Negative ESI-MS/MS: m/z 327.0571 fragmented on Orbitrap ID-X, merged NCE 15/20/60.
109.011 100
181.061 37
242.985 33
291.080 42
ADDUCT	[M+Cl]-
FORMULA	C14H16N2O3S
SMILES	O=C1CCC(NC(=O)CCSc2ccccc2)C(=O)N1
